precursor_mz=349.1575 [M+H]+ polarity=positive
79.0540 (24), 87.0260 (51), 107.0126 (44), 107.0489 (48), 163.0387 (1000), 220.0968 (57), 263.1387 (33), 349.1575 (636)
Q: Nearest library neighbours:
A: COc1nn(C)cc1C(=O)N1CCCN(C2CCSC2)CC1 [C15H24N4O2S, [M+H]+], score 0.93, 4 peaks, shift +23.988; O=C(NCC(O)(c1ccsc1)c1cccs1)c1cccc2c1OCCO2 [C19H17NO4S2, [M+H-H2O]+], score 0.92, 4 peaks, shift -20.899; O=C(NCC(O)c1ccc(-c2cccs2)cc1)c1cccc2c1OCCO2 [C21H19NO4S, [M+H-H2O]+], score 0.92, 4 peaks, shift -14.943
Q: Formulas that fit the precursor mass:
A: C18H24N2O3S (-1.6 ppm), C9H26FN6O3PS (-1.9 ppm), C13H24F4N2O2S (+2.2 ppm), C20H25ClO3 (+2.9 ppm); 36 CHNOPSFCl formulas within 5 ppm
Q: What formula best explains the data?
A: C18H24N2O3S
Q: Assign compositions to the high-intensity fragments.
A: 220.0968 C12H14NO3+; 163.0387 C9H7O3+; 107.0489 C7H7O+; 107.0126 C6H3O2+; 87.0260 C4H7S+
Q: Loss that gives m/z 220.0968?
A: C6H11NS
Q: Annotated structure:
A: O=C(c1cccc2c1OCCO2)N1CCCN(C2CCSC2)CC1
Q: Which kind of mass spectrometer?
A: Orbitrap ID-X
Q: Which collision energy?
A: merged NCE 20/45/60
